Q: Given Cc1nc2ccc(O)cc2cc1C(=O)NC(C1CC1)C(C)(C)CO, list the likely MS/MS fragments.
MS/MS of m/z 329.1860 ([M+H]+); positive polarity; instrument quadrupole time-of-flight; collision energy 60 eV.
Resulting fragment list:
103.055 10
117.058 2
130.066 21
131.050 31
140.050 2
144.045 3
157.053 2
158.061 100
160.075 9
186.056 18
188.071 3
203.083 9
